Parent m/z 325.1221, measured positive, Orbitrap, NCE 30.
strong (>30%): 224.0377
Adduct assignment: [M+H]+. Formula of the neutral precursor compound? C15H20N2O4S. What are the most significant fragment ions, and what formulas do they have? 224.0377 C10H10NO3S+. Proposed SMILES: CC1CN(C(=O)c2cccc(N3CCCS3(=O)=O)c2)CCO1.
